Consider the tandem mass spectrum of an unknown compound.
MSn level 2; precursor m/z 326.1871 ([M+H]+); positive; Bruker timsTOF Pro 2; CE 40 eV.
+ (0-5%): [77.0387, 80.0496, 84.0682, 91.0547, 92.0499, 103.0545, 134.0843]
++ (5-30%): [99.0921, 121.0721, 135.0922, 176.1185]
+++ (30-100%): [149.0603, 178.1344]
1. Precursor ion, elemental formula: C19H24N3O2+
2. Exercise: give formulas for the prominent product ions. 178.1344 C10H16N3+; 176.1185 C10H14N3+; 149.0603 C9H9O2+; 135.0922 C8H11N2+; 99.0921 C5H11N2+
3. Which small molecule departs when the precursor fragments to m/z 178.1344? C9H8O2
4. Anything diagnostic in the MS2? 91.0547 = benzyl/tropylium; 77.0387 = phenyl
5. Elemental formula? C19H23N3O2
6. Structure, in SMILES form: CCc1ccc(O)c(C(=O)N2CCN(Cc3ccccn3)CC2)c1
